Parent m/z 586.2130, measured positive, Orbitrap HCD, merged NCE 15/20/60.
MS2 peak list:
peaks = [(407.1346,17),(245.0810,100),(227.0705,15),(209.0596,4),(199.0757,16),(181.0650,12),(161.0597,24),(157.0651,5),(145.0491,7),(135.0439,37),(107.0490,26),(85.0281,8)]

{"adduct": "[M+NH4]+", "precursor_ion": "C26H36NO14+", "fragments": "407.1346 C20H23O9+, 245.0810 C14H13O4+, 161.0597 C10H9O2+, 135.0439 C8H7O2+, 107.0490 C7H7O+", "formula": "C26H32O14", "np_class": "Shikimates and Phenylpropanoids; Stilbenoids", "groups": "phenol; alcohol; glycoside; benzene ring", "smiles": "OC1C(CO)OC(Oc2ccc(C=Cc3cc(O)cc(OC4OC(CO)C(O)C(O)C4O)c3)c(O)c2)C(O)C1O", "name": "Mulberroside A", "main_family": "Moraceae"}
